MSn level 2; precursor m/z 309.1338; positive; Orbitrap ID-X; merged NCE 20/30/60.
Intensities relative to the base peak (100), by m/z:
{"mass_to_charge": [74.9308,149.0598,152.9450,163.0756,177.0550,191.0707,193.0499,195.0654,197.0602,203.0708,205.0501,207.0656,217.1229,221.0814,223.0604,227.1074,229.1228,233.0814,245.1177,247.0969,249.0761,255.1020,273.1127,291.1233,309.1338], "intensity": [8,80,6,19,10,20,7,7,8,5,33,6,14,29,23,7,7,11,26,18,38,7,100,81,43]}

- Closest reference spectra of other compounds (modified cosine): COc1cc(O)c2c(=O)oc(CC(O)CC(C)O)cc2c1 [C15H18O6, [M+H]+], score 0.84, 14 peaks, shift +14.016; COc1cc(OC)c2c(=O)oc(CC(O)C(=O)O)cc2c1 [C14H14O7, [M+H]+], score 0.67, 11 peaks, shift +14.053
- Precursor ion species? [M+H]+
- Formulas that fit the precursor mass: C16H20O6 (+1.7 ppm), C9H18ClFN8O (-3.5 ppm), C11H21ClN4O4 (+4.5 ppm), C14H25FO2S2 (-4.8 ppm); 19 CHNOPSFCl formulas within 5 ppm
- Write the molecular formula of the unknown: C16H20O6
- Main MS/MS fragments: 291.1233 C16H19O5+, 273.1127 C16H17O4+, 149.0598 C9H9O2+
- Neutral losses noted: H2O (water) to 291.1233, H4O2 (two waters) to 273.1127
- Class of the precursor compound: Isocoumarins and derivatives
- Deduced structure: COc1cc(OC)c2c(=O)oc(CC(O)CC(C)O)cc2c1
